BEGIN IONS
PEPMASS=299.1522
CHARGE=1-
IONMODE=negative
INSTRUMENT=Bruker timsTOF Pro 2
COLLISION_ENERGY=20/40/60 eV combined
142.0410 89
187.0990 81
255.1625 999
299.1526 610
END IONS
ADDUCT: [M-H]-
NEUTRAL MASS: 300.1586
CANDIDATE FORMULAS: C13H21FN4O3 (-1.0 ppm), C16H20N4O2 (+2.8 ppm), C9H17FN10O (+8.0 ppm), C13H24N4O2S (-8.4 ppm); 24 CHNOPSFCl formulas within 10 ppm
FORMULA: C16H20N4O2
SMILES: CN(C)c1nc(N2CCCC(C(=O)O)C2)nc2ccccc12
NAME: 1-[4-(dimethylamino)quinazolin-2-yl]piperidine-3-carboxylic acid
